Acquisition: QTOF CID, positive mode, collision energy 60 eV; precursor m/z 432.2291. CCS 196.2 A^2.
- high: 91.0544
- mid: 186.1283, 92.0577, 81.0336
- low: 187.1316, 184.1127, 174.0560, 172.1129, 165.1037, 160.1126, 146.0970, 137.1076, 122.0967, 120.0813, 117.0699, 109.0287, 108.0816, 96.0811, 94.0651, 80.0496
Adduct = [M+H]+
Neutral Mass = 431.2209
Precursor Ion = C26H30N3O3+
Formula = C26H29N3O3
Smiles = O=C(c1ccc(Cn2ccccc2=O)o1)N1CCC2C(CCCN2Cc2ccccc2)C1
